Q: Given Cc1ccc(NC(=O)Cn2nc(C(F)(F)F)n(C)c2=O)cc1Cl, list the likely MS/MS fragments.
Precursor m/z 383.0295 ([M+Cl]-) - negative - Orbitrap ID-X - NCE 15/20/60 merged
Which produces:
{41.9980, 2.9}, {85.0400, 6.4}, {97.0201, 2.0}, {140.0264, 8.3}, {150.9991, 4.8}, {166.0224, 52.2}, {189.0017, 4.6}, {195.0321, 3.2}, {222.0190, 7.5}, {246.9605, 2.2}, {347.0527, 100.0}, {383.0298, 2.6}
